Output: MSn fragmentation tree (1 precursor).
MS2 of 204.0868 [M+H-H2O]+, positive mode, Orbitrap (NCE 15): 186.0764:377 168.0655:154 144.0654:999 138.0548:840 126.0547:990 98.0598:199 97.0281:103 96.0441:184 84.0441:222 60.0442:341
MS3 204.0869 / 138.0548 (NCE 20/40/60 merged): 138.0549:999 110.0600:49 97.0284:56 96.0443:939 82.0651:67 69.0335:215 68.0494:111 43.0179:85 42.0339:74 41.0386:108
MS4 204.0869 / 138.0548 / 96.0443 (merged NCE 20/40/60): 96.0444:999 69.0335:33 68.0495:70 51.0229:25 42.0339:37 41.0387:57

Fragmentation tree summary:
C8H14NO5+, minus CH6O3 gives C7H8NO2+, minus C2H2O gives C5H6NO+
1. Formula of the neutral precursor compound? C8H15NO6
2. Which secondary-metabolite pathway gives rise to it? Carbohydrates; Aminosugars and aminoglycosides
3. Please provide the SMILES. CC(=O)NC1C(O)OC(CO)C(O)C1O
